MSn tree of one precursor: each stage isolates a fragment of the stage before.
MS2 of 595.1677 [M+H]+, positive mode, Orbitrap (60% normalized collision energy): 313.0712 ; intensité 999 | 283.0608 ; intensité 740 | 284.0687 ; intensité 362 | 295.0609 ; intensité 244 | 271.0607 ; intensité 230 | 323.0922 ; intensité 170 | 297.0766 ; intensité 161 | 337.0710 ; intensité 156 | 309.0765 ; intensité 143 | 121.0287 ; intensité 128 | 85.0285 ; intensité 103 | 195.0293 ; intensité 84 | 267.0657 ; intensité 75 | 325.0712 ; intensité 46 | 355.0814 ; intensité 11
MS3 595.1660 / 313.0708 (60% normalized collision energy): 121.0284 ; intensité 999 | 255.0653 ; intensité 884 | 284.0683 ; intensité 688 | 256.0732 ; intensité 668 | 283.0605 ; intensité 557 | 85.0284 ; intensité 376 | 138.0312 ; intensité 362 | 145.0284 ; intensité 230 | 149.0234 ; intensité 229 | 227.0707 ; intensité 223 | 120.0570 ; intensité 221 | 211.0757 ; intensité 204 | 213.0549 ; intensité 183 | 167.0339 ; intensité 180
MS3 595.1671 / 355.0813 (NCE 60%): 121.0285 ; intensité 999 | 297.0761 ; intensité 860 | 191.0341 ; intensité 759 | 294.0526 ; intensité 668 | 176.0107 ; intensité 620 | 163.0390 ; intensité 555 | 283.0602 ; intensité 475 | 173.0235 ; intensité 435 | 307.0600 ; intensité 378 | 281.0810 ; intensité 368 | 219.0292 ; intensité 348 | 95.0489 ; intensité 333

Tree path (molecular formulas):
C27H31O15+, minus C10H18O9 gives C17H13O6+
C27H31O15+, minus C8H16O8 gives C19H15O7+
Q: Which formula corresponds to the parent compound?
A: C27H30O15
Q: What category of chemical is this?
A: Phenylpropanoids and polyketides > Flavonoids > Flavonoid glycosides
Q: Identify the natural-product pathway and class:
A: Shikimates and Phenylpropanoids > Flavonoids
Q: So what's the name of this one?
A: Vicenin 2
Q: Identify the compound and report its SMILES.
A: O=c1cc(-c2ccc(O)cc2)oc2c(C3OC(CO)C(O)C(O)C3O)c(O)c(C3OC(CO)C(O)C(O)C3O)c(O)c12
Q: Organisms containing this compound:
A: Passiflora incarnata, Citrus reticulata, Citrus deliciosa, among others
